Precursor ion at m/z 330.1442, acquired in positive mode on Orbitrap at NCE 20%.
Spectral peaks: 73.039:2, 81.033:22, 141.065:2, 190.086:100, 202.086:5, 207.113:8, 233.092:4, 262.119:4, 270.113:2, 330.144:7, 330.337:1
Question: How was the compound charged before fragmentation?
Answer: [M+H]+
Question: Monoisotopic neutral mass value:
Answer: 329.1376
Question: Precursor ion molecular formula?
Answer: C17H20N3O4+
Question: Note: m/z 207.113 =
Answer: C11H15N2O2+
Question: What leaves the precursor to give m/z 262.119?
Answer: C4H4O
Question: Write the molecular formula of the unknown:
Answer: C17H19N3O4
Question: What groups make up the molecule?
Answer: lactam, methoxy, urea, benzene ring, furan
Question: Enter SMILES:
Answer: COc1cccc(N2CC(NC(=O)NCc3ccco3)CC2=O)c1
